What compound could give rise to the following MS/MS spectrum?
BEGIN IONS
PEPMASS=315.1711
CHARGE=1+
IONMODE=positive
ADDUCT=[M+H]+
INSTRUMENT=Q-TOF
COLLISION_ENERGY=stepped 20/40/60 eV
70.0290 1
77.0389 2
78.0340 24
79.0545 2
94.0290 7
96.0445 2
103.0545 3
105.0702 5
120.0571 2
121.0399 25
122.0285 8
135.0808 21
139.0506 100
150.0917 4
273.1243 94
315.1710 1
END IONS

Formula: C18H22N2O3
Smiles: c1(OC(C)C)ccc(C(=O)NC(C)c2ccc(OC)cc2)cn1
Name: N-[1-(4-methoxyphenyl)ethyl]-6-(propan-2-yloxy)pyridine-3-carboxamide
